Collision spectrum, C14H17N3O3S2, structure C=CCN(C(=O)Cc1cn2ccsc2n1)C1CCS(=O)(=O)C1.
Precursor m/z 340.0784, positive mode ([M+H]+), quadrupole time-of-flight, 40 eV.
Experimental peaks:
abundant, 30-100%: 137.017. less abundant, 5-30%: 111.002 / 165.012.
Collision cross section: 172.5
